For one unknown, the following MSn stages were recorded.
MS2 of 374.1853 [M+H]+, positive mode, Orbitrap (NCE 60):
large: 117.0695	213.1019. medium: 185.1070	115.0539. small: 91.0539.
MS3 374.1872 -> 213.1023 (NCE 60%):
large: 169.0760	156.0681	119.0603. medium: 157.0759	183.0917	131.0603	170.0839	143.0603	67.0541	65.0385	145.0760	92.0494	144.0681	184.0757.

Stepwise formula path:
C23H24N3O2+ -(C10H11NO)-> C13H13N2O+
formula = C23H23N3O2
smiles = O=C(CN1C(=O)C2CCCC2=Nc2ccccc21)NC1CCc2ccccc21
